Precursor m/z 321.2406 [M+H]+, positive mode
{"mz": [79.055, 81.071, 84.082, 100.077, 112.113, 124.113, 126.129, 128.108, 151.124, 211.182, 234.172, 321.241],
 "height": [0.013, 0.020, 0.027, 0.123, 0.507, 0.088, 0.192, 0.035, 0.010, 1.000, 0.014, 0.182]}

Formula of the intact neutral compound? C16H28N6O
Determine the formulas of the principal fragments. 211.182 C12H23N2O+; 128.108 C7H14NO+; 126.129 C8H16N+; 124.113 C8H14N+; 112.113 C7H14N+; 100.077 C5H10NO+
What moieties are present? tertiary amine; piperidine; morpholine
In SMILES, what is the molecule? CC(c1nnnn1C1CC1)N1CCCCC1CN1CCOCC1
Which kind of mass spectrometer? Bruker timsTOF Pro 2
Which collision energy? 20/40/60 eV combined
CCS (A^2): 174.2
